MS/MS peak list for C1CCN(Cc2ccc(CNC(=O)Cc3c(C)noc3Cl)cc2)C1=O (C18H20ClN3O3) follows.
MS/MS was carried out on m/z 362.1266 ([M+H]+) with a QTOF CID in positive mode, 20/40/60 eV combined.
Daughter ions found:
277.0745[1000] = C14H14ClN2O2+,188.1074[413] = C12H14NO+,120.0813[293] = C8H10N+,362.1270[169] = C18H21ClN3O3+,91.0550[151] = C7H7+,172.0763[132] = C11H10NO+,93.0706[105] = C7H9+,144.0813[65] = C10H10N+
105.0707[64] = C8H9+,130.0668[61] = C9H8N+,118.0663[55] = C8H8N+,103.0549[53] = C8H7+,132.0813[43] = C9H10N+,160.1126[42] = C11H14N+,77.0394[38] = C6H5+,130.0060[37] = C5H5ClNO+
119.0734[34] = C8H9N+,98.0605[26] = C5H8NO+,117.0703[26] = C9H9+
